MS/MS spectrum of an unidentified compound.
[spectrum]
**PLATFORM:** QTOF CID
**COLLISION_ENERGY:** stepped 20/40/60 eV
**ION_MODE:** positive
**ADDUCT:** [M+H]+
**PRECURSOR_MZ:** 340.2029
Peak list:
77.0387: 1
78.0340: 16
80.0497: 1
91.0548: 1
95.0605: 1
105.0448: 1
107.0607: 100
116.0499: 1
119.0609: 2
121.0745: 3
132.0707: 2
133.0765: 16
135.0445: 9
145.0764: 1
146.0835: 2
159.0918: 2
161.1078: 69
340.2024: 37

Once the [M+H]+ adduct is accounted for, M = 340.2029 - 1.0073 = 339.1956 Da.
Mass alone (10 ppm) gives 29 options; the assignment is C20H25N3O2, error +2.8 ppm, RDBE 10.
Peak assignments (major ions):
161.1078 C10H13N2+, loss of C10H13NO2
135.0445 C8H7O2+, loss of C12H19N3
133.0765 C8H9N2+, loss of C12H17NO2
107.0607 C6H7N2+, loss of C14H19NO2
78.0340 C5H4N+, loss of C15H22N2O2
Pieces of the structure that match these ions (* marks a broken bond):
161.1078 *C1CCN(c2ccccn2)CC1
135.0445 *C(=O)COc1ccc(*)cc1
78.0340 *c1ccccn1
So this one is N-methyl-2-(4-methylphenoxy)-N-[1-(pyridin-2-yl)piperidin-4-yl]acetamide, C20H25N3O2, with SMILES Cc1ccc(OCC(=O)N(C)C2CCN(c3ccccn3)CC2)cc1.
